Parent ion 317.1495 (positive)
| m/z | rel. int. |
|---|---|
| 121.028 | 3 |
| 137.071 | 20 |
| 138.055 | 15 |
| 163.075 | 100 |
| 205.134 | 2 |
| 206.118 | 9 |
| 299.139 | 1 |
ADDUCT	[M+H]+
CANDIDATE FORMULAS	C17H20N2O4 (-0.3 ppm), C14H24ClF3O2 (+1.7 ppm), C12H21ClN6O2 (+2.4 ppm); 21 CHNOPSFCl formulas within 5 ppm
FORMULA	C17H20N2O4
FRAGMENTS	206.118 C12H16NO2+; 163.075 C10H11O2+; 138.055 C7H8NO2+; 137.071 C7H9N2O+
SMILES	CCCOc1cccc(C(=O)NCCNC(=O)c2ccco2)c1
INSTRUMENT	Orbitrap ID-X
COLLISION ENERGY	30% (normalized)
